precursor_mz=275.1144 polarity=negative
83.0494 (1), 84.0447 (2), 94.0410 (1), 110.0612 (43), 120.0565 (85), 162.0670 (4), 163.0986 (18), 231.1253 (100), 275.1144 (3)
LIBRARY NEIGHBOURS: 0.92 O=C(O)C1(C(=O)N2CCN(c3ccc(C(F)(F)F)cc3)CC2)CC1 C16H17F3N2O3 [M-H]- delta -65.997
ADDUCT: [M-H]-
FORMULA: C13H16N4O3
PRECURSOR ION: C13H15N4O3-
SMILES: N1(C(=O)C2(C(=O)O)CC2)CCN(c2cccnn2)CC1
NAME: 1-[4-(pyridazin-3-yl)piperazine-1-carbonyl]cyclopropane-1-carboxylic acid
INSTRUMENT: Bruker timsTOF Pro 2
COLLISION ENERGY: 20 eV
CCS: 167.4
